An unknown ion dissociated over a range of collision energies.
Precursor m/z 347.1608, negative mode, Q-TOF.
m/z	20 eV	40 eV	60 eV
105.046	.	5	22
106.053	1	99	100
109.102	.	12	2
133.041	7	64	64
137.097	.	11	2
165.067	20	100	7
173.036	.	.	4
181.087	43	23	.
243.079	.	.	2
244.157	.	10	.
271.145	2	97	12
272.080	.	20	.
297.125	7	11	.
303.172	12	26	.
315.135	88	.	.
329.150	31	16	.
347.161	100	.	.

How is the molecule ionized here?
[M-H]-
Write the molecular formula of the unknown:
C18H24N2O5
Translate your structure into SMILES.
COC(=O)Nc1ccc(NC(=O)CC2(C(=O)O)CCCCCC2)cc1
